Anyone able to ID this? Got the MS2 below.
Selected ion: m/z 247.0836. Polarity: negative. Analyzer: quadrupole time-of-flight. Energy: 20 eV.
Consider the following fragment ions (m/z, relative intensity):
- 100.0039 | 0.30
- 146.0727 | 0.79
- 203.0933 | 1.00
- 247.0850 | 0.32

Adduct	[M-H]-
Neutral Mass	248.0909
Precursor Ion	C11H11N4O3-
Fragments	203.0933 C10H11N4O-, 146.0727 C8H8N3-, 100.0039 C3H2NO3-
Neutral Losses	CO2 (carbon dioxide) to 203.0933
Formula	C11H12N4O3
Rdbe	8
Groups	carboxylic acid, amide, pyrazole, pyrimidine
Smiles	Cc1cc(C)n2ncc(C(=O)NCC(=O)O)c2n1
